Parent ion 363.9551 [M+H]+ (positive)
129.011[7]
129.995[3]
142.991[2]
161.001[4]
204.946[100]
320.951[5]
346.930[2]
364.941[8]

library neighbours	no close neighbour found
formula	C11H8BrF2N3O2S
smiles	n1sc(N)c(C(N)=O)c1OCc1c(F)cc(Br)cc1F
instrument	Orbitrap ID-X
collision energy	NCE 30
